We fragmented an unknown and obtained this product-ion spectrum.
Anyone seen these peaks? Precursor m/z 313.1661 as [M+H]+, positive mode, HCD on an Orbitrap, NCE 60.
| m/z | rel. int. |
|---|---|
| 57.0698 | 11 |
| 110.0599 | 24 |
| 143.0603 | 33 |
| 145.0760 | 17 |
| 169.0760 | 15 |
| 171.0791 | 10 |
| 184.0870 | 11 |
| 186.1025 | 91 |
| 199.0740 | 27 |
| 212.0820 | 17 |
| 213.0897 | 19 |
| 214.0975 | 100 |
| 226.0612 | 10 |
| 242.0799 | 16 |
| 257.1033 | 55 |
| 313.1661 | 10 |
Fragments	257.1033 C13H13N4O2+; 214.0975 C12H12N3O+; 212.0820 C12H10N3O+; 199.0740 C11H9N3O+; 186.1025 C11H12N3+
Diagnostic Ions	57.0698 = butyl cation
Formula	C17H20N4O2
Rdbe	10
Smiles	CCC(C)NC(=O)c1cc2c(=O)n3cccc(C)c3nc2n1C
